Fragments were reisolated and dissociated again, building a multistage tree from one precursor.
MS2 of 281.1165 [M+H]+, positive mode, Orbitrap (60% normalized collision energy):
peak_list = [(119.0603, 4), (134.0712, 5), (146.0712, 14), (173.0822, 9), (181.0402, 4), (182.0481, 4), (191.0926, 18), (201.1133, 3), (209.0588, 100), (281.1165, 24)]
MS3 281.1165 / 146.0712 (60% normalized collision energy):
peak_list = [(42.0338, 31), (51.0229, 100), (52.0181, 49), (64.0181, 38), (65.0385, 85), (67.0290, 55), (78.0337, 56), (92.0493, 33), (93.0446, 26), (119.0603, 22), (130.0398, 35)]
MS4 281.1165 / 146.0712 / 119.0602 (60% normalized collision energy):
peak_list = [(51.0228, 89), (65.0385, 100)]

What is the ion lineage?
C13H18ClN4O+, minus C5H10ClNO gives C8H8N3+, minus CHN gives C7H7N2+
formula	C13H17ClN4O
smiles	Cc1nn(C)c2nc(N3CCC(O)CC3)cc(Cl)c12
